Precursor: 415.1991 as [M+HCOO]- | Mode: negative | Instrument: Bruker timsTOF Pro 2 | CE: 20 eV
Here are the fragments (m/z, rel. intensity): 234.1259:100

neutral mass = 370.2005
formula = C20H26N4O3
precursor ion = C21H27N4O5-
fragments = 234.1259 C12H16N3O2-
rdbe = 10
smiles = COc1ccccc1N1CC(C(=O)NCCCn2nc(C)cc2C)CC1=O
